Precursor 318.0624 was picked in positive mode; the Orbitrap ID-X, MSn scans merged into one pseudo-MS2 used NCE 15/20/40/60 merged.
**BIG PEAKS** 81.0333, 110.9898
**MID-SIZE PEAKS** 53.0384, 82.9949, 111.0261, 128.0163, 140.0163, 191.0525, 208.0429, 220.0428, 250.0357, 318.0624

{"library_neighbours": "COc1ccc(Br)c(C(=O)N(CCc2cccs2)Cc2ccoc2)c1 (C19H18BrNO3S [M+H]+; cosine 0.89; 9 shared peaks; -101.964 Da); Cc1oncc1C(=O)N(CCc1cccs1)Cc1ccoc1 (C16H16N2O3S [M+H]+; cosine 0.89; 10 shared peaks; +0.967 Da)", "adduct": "[M+H]+", "formula": "C16H15NO2S2", "smiles": "O=C(c1cccs1)N(CCc1cccs1)Cc1ccoc1"}
